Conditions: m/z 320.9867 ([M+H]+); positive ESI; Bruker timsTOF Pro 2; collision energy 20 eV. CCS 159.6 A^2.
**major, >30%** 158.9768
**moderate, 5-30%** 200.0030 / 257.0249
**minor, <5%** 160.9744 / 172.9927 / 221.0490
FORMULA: C11H10Cl2N2O3S
SMILES: c1(Cl)cccc(Cl)c1CS(=O)(=O)Cc1nc(C)no1
